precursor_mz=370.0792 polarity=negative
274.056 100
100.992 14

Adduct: [M+HCOO]-
Candidate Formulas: C13H19ClF2NO2P (0.0 ppm), C12H15ClF3N3O2 (+1.6 ppm), C11H15F3N3O3P (+2.1 ppm), C12H17F2NO5S (+4.5 ppm); 64 CHNOPSFCl formulas within 10 ppm
Formula: C12H15ClF3N3O2
Fragments: 274.056 C11H11ClF2N3O-; 100.992 C3H2ClN2-
Groups: amide; alcohol; piperidine; pyrazole; trifluoromethyl; aryl chloride
Smiles: O=C(Cn1cc(Cl)cn1)N1CCC(CO)(C(F)(F)F)CC1
Name: 2-(4-chloro-1H-pyrazol-1-yl)-1-[4-(hydroxymethyl)-4-(trifluoromethyl)piperidin-1-yl]ethan-1-one
Instrument: Bruker timsTOF Pro 2
Collision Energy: 40 eV
Ccs: 184.4
